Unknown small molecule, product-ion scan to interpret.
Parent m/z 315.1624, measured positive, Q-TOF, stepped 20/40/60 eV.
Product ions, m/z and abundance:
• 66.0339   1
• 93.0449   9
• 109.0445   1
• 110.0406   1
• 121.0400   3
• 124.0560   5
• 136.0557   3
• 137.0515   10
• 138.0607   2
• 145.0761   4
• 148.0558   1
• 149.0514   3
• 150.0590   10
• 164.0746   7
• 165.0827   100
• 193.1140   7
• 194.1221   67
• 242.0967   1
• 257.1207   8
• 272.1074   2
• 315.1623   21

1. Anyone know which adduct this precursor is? [M+H]+
2. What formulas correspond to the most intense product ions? 194.1221 C11H15FN2+; 165.0827 C9H10FN2+; 150.0590 C8H7FN2+
3. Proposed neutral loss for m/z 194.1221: C6H5N2O
4. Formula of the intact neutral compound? C17H19FN4O
5. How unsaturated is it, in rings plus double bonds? 10
6. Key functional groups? amide, aniline nitrogen, benzene ring, aryl fluoride
7. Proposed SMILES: CCCN1CCN(C(=O)c2cnc(C)cn2)c2cc(F)ccc21
